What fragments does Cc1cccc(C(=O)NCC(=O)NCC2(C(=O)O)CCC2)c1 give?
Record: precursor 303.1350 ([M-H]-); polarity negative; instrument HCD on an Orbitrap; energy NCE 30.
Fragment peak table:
         m/e    Abundance        label
--------------------------------------
     191.083          100  C10H11N2O2-
     128.072           74    C6H10NO2-
     174.056           28    C10H8NO2-
     303.137           27  C16H19N2O4-
      41.998            5         CNO-
     173.073            4    C10H9N2O-
     143.061            3      C9H7N2-
